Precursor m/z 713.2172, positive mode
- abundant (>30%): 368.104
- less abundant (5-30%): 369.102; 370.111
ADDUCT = [2M+Na]+
FORMULA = C17H19N3O3S
RDBE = 10
INSTRUMENT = Bruker timsTOF Pro 2
COLLISION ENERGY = 40 eV
CCS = 256.6
